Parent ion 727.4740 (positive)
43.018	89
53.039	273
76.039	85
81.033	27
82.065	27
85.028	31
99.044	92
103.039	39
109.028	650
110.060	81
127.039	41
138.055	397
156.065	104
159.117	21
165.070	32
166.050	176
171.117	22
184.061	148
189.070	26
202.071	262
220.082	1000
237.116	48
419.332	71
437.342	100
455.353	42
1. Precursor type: [M+NH4]+
2. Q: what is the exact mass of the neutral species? 709.4401
3. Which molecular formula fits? C38H63NO11
4. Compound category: Lipids and lipid-like molecules > Prenol lipids > Triterpenoids
5. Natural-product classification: Terpenoids; Triterpenoids; Lanostane, Tirucallane and Euphane triterpenoids
6. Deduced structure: CC(O)(CC(=O)NCC(=O)O)CC(=O)OC1C(O)CC2(C)C3=C(CCC2C1(C)C)C1(C)CCC(C(CO)CCC(O)C(C)(C)O)C1(C)C(O)C3
7. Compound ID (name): Fasciculic acid C
8. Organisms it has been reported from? Hypholoma fasciculare
9. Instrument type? Orbitrap ID-X, MSn scans merged into one pseudo-MS2
10. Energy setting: stepped or merged NCE 20/30/40/60
